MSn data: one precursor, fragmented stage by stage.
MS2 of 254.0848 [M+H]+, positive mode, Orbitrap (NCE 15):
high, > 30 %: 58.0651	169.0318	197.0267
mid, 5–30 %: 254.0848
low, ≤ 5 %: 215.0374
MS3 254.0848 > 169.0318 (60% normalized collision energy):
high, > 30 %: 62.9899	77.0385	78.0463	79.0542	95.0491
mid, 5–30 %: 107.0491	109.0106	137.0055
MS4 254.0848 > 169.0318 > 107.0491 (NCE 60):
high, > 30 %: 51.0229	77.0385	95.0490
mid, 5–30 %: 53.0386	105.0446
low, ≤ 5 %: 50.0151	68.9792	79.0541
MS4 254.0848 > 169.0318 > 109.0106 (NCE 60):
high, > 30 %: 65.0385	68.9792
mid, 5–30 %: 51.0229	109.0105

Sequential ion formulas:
C12H16NO3S+ -(C4H7NO)-> C8H9O2S+ -(CH2OS)-> C7H7O+
C12H16NO3S+ -(C4H7NO)-> C8H9O2S+ -(C2H4O2)-> C6H5S+
Deduce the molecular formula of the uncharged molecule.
C12H15NO3S
Elucidated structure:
CS(=O)(=O)c1ccccc1CC(=O)NC1CC1
